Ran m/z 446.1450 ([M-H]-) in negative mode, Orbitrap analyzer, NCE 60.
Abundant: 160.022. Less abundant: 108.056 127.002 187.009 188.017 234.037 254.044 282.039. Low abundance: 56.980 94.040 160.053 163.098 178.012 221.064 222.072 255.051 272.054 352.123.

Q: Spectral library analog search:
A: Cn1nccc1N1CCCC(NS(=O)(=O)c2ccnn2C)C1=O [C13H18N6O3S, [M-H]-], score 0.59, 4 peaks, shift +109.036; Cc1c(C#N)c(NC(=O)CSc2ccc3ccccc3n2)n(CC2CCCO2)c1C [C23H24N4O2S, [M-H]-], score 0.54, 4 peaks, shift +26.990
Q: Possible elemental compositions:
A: C15H26Cl2F3N7O (-1.2 ppm), C24H22FN5OS (-1.4 ppm), C19H25N7O2S2 (+2.6 ppm), C23H21N5O5 (-4.5 ppm), C13H25ClF3N9OS (-4.6 ppm); 108 CHNOPSFCl formulas within 5 ppm
Q: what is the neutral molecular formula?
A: C24H22FN5OS
Q: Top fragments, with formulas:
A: 254.044 C15H9FNS-, 188.017 C10H6NOS-, 160.022 C9H6NS-, 127.002 C6H4FS-, 108.056 C5H6N3-
Q: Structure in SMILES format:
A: O=C(Cc1c(Sc2cccc(F)c2)[nH]c2ccccc12)N1CCN(c2ncccn2)CC1
Q: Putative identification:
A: 2-{2-[(3-FLUOROPHENYL)SULFANYL]-1H-INDOL-3-YL}-1-[4-(PYRIMIDIN-2-YL)PIPERAZIN-1-YL]ETHAN-1-ONE
